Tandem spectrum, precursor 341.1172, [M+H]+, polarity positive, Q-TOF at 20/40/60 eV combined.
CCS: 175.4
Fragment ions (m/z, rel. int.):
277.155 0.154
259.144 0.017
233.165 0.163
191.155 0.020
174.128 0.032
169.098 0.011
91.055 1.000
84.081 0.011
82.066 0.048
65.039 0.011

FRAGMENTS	91.055 C7H7+; 82.066 C5H8N+
DIAGNOSTIC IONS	91.055 = benzyl/tropylium
FORMULA	C15H20N2O5S
RDBE	7
GROUPS	carboxylic acid, amide, sulfonamide, benzene ring, piperidine
SMILES	O=C(O)CC(=O)NC1CCN(S(=O)(=O)Cc2ccccc2)CC1
